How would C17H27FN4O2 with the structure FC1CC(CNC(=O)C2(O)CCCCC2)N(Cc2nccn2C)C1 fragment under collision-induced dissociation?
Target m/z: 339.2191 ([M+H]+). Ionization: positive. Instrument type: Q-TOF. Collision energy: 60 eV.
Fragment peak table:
79.0554 2
81.0712 9
82.0664 6
94.0662 10
95.0612 100
99.0813 5
102.0722 6
111.0926 4
114.0724 7
131.0983 2
CCS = 177.9
